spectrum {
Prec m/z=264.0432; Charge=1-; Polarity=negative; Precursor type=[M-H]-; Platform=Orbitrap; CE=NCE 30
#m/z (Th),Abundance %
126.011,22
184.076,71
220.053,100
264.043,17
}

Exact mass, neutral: 265.0506. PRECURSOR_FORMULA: C13H11ClNO3-. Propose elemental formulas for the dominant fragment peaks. 220.053 C12H11ClNO-; 184.076 C12H10NO-; 126.011 C6H5ClN-. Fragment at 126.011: C6H5ClN-. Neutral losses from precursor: CO2 (carbon dioxide) to 220.053. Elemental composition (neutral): C13H12ClNO3. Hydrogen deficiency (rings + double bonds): 8. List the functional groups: carboxylic acid, amide, benzene ring, aryl chloride. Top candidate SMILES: O=C(O)c1cc(Cl)cc(NC(=O)C2CC=CC2)c1.
